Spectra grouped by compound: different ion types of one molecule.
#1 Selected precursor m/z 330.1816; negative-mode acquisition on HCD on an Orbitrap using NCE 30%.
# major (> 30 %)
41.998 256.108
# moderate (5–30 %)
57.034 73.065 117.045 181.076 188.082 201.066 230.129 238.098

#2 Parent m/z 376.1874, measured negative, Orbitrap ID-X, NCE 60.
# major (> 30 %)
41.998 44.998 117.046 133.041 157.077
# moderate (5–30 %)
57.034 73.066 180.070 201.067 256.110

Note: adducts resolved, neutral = 331.1889 from 330.1816 as [M-H]-, 331.1892 from 376.1874 as [M+HCOO]-.
formula: C18H25N3O3
fragments: from the [M+HCOO]- precursor, 157.077 C10H9N2-, 133.041 C7H5N2O-, 117.046 C7H5N2-, 44.998 CHO2-, 41.998 CNO-
smiles: CC(C)(C)OC(=O)N1CC(Nc2ccccc2NC(=O)C2CC2)C1
